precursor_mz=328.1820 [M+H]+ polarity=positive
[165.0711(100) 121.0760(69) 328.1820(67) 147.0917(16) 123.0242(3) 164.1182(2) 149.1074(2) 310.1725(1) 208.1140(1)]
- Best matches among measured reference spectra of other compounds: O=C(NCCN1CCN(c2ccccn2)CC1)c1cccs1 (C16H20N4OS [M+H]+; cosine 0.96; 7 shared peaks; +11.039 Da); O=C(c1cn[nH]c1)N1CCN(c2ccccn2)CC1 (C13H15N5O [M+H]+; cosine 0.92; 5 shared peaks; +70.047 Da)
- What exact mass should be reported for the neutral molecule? 327.1747
- Identify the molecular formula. C19H22FN3O
- Give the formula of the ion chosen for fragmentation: C19H23FN3O+
- Main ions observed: 165.0711 C10H10FO+; 147.0917 C9H11N2+; 121.0760 C7H9N2+
- Class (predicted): Carbonyl compounds
- Putative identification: Azaperone
- SMILES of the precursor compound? O=C(CCCN1CCN(c2ccccn2)CC1)c1ccc(F)cc1
- Instrument: Orbitrap ID-X
- Energy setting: NCE 20%
